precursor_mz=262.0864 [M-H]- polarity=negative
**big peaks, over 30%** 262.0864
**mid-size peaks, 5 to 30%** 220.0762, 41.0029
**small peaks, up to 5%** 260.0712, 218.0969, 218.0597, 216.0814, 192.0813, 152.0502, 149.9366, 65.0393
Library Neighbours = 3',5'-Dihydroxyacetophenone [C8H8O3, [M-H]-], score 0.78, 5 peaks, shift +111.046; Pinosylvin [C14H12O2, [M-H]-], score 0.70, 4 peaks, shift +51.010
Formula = C17H13NO2
Smiles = Oc1cc(O)cc(C=Cc2ccnc3ccccc23)c1
Name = RV01
Instrument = Orbitrap ID-X
Collision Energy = stepped or merged NCE 20/45/60
